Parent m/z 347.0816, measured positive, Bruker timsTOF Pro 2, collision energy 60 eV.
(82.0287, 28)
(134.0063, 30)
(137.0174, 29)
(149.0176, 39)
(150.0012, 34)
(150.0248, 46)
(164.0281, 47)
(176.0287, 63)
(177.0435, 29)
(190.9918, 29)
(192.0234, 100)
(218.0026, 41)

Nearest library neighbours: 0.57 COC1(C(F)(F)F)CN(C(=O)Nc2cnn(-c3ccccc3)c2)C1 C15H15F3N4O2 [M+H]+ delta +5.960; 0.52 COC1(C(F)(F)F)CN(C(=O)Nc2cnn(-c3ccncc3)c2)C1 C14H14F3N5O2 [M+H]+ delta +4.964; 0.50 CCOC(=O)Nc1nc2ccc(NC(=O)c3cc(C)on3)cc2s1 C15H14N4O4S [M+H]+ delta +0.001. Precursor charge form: [M+H]+. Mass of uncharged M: 346.0736. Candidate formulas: C8H20ClN6O3PS (-0.1 ppm), C15H14N4O4S (+2.2 ppm), C12H12F6N2O3 (-2.6 ppm); 112 CHNOPSFCl formulas within 10 ppm. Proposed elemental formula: C15H14N4O4S. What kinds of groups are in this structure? amide; carbamate; benzene ring; thiazole. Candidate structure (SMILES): CCOC(=O)Nc1nc2ccc(NC(=O)c3cc(C)no3)cc2s1.
